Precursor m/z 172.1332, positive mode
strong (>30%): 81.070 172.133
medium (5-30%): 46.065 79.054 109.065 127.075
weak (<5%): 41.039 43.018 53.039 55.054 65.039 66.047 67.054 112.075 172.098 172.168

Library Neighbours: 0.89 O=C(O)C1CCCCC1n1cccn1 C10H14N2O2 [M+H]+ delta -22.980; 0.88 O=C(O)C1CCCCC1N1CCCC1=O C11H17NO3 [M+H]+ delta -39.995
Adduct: [M+H]+
Neutral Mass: 171.1259
Candidate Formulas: C9H17NO2 (0.0 ppm)
Formula: C9H17NO2
Smiles: N(C)(C)C1CCCC(C(=O)O)C1
Instrument: Orbitrap ID-X
Collision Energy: merged NCE 15/20/30/60
